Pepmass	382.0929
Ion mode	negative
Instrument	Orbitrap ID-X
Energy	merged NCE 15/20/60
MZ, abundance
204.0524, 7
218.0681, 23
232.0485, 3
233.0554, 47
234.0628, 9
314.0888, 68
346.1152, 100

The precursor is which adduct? [M+Cl]-
Neutral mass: 347.1230
The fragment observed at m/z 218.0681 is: C9H8N5O2-
What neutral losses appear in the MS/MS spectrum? ClH (hydrogen chloride) to 346.1152
Identify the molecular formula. C15H17N5O5
Groups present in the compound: ester; methoxy; furan; imidazole; pyrimidine
SMILES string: COC(=O)Cn1c(NCc2ccco2)nc2c1c(=O)n(C)c(=O)n2C
